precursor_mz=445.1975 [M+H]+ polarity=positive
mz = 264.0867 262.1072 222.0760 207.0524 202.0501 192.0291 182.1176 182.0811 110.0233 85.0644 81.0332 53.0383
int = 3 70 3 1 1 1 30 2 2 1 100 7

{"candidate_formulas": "C17H34Cl2N4O5 (-0.9 ppm), C23H28N2O7 (+1.3 ppm), C22H33ClO7 (-2.8 ppm), C24H29FN2O3S (+4.3 ppm), C22H31F3N2S2 (+4.8 ppm); 91 CHNOPSFCl formulas within 5 ppm", "formula": "C23H28N2O7", "rdbe": "11", "smiles": "COc1cc(NC(=O)C2C3C=CC4(CN(CC5CCCO5)C(=O)C24)O3)cc(OC)c1OC", "instrument": "Orbitrap ID-X", "collision_energy": "merged NCE 15/20/60"}
